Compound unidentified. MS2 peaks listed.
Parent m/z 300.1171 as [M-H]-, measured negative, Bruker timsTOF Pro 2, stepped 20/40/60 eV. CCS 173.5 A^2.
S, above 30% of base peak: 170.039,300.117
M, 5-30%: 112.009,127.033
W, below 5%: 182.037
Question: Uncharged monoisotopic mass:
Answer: 301.1249
Question: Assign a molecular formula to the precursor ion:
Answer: C16H18N3OS-
Question: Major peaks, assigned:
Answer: 170.039 C6H8N3OS-; 127.033 C5H7N2S-; 112.009 C4H4N2S-
Question: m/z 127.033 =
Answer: C5H7N2S-
Question: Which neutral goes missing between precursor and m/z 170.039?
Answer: C10H10
Question: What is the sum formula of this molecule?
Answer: C16H19N3OS
Question: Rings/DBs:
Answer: 9
Question: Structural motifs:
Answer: amide, aniline nitrogen, benzene ring, pyrrolidine
Question: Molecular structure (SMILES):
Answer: c1ccccc1C1CCN(C(=O)c2c(C)nsc2NC)C1
